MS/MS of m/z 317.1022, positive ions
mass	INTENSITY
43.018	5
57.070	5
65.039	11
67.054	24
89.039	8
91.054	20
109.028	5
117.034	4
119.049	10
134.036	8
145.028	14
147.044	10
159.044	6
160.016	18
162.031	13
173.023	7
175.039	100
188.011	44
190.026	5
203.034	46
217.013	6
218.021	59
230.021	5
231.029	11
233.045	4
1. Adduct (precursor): [M+H]+
2. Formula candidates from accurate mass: C8H18FN4O6P (+0.4 ppm), C17H16O6 (+0.7 ppm), C15H16ClF3N2 (-1.5 ppm), C10H19ClF2N4OS (+4.1 ppm), C11H17F4N2O2P (-4.6 ppm); 32 CHNOPSFCl formulas within 5 ppm
3. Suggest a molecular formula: C17H16O6
4. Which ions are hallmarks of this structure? 57.070 = butyl cation
5. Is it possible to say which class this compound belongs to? Phenylpropanoids and polyketides > Coumarins and derivatives > Furanocoumarins
6. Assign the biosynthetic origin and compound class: Shikimates and Phenylpropanoids; Coumarins
7. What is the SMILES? COc1c2ccoc2c(OCC2OC2(C)C)c2oc(=O)ccc12
8. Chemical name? Byakangelicol
9. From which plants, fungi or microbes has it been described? Angelica dahurica, Angelica pubescens, Angelica pachycarpa, Angelica komarovii and others
10. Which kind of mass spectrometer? Orbitrap ID-X
11. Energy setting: NCE 60
